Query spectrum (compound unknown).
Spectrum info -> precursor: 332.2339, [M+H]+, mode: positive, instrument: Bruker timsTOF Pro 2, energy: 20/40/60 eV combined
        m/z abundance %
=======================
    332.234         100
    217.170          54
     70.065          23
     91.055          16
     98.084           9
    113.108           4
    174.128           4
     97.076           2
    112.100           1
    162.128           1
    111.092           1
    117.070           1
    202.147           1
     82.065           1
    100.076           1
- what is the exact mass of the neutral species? 331.2260
- formula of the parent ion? C19H30N3O2+
- Major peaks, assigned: 217.170 C14H21N2+, 91.055 C7H7+, 70.065 C4H8N+
- Composition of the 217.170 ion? C14H21N2+
- Precursor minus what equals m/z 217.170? C5H9NO2
- Marker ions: 91.055 = benzyl/tropylium
- Composition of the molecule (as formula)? C19H29N3O2
- Rings/DBs: 7
- Substructure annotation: amide, tertiary amine, benzene ring, piperazine, morpholine
- SMILES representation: O=C(CN1CCN(CCCc2ccccc2)CC1)N1CCOCC1
- Which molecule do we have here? 1-(morpholin-4-yl)-2-[4-(3-phenylpropyl)piperazin-1-yl]ethan-1-one
